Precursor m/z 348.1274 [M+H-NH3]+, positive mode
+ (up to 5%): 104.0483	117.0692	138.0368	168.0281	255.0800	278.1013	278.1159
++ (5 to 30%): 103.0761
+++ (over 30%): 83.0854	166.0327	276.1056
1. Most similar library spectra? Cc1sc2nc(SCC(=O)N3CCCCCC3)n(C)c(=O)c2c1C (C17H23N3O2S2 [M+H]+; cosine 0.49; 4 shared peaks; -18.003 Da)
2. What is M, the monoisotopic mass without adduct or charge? 364.1457
3. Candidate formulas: C18H24N2O4S (+2.7 ppm), C14H24N2O9 (-4.1 ppm), C13H24F4N2O3S (+6.3 ppm), C17H27F2O2PS (+8.0 ppm); 88 CHNOPSFCl formulas within 10 ppm
4. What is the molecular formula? C18H24N2O4S
5. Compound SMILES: CC(OC(=O)c1c(NC(=O)C2CCCCC2)sc2c1CCC2)C(N)=O
6. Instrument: Bruker timsTOF Pro 2
7. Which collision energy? stepped 20/40/60 eV
8. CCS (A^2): 182.9
